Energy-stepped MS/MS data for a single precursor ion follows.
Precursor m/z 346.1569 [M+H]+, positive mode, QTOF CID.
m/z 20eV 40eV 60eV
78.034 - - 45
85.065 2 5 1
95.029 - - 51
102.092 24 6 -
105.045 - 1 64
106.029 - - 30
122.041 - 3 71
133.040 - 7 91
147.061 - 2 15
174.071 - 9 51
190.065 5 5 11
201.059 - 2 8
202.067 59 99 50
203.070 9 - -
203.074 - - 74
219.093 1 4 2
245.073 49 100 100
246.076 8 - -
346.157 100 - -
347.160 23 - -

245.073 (C13H10FN2O2+) becomes the base peak at high energy, while 346.157 (C18H21FN3O3+) holds that role at low energy.
Formula: C18H20FN3O3
Name: 1-{[6-(4-fluorophenoxy)pyridin-3-yl]methyl}-3-[(oxolan-3-yl)methyl]urea
Smiles: O=C(NCc1ccc(Oc2ccc(F)cc2)nc1)NCC1CCOC1
